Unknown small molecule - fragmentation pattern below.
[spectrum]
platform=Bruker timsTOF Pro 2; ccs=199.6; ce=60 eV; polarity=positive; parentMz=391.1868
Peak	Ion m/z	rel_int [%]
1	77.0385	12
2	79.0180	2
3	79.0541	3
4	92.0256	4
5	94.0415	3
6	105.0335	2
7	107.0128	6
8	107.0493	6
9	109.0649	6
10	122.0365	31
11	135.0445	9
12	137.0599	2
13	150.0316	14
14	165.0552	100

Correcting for [M+H]+, the parent compound comes out at 391.1868 - 1.0073 = 390.1795 Da.
Taking C20H26N2O6 from the 102 candidates at 10 ppm (+1.1 ppm error, RDBE 9).
Key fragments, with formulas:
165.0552 C9H9O3+, loss of C11H18N2O3
135.0445 C8H7O2+, loss of C12H20N2O4; methylenedioxybenzyl or methoxybenzoyl
122.0365 C7H6O2+, loss of C13H21N2O4
109.0649 C7H9O+, loss of C13H18N2O5
107.0493 C7H7O+, loss of C13H20N2O5
107.0128 C6H3O2+, loss of C14H24N2O4
77.0385 C6H5+, loss of C14H22N2O6; phenyl
Which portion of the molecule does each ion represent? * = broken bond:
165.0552 *C(=O)c1ccc(OC)cc1OC
135.0445 *c1ccc(OC)cc1OC
107.0128 *C(=O)C1(C(*)=O)CCC1
Hence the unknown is COc1ccc(C(=O)N2CCC(NC(=O)C3(C(=O)O)CCC3)CC2)c(OC)c1, corresponding to C20H26N2O6.
